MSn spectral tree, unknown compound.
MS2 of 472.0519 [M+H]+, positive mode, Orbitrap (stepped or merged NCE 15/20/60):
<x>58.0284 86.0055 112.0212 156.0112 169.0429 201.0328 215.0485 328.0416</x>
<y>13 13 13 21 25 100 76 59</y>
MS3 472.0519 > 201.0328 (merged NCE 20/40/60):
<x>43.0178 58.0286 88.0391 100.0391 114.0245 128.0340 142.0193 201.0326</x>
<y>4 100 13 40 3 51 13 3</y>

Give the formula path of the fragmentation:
C15H18N7O5S3+ -(C8H9N5O2S2)-> C7H9N2O3S+
FORMULA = C15H17N7O5S3
SMILES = COC1(NC(=O)CSCC#N)C(=O)N2C(C(=O)O)=C(CSc3nnnn3C)CSC21
NAME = cefmetazole
